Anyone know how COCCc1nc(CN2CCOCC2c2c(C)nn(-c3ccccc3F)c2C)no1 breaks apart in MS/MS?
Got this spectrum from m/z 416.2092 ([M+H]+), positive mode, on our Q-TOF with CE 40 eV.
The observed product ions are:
strong (>30%): 203.0987 [C12H12FN2+]
medium (5-30%): 98.0602 [C5H8NO+] 136.0561 217.1143 [C13H14FN2+] 233.1094 [C13H14FN2O+] 288.1508 [C16H19FN3O+]
weak (<5%): 184.1080 [C8H14N3O2+] 191.0981 [C11H12FN2+]
CCS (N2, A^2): 185.4
